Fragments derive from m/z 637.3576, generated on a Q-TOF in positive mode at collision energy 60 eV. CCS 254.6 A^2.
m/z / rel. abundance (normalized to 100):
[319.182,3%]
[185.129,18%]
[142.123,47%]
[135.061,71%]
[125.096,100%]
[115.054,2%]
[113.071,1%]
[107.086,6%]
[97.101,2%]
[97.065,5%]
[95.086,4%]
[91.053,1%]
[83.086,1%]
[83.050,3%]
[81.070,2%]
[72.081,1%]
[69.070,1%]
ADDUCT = [2M+H]+
FORMULA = C18H23FN2O2
FRAGMENTS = 185.129 C9H17N2O2+, 142.123 C8H16NO+, 125.096 C8H13O+, 107.086 C8H11+, 97.065 C6H9O+
GROUPS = urea; benzene ring; aryl fluoride
SMILES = CC1(C)C(NC(=O)NC2CCc3ccc(F)cc32)C2CCOC21
